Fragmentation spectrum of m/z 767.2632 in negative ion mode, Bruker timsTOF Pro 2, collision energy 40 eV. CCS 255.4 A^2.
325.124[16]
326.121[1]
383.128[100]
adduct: [2M-H]-
formula: C17H24N2O6S
